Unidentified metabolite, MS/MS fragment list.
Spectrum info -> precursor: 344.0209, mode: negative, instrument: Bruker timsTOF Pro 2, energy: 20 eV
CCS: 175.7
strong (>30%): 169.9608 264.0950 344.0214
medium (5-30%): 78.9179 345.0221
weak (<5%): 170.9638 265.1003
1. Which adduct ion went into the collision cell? [M-H]-
2. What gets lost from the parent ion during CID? BrH (hydrogen bromide) to 264.0950
3. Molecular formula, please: C16H13BrFN3
4. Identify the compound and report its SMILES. Fc1ccc(-c2n[nH]cc2CNc2ccc(Br)cc2)cc1
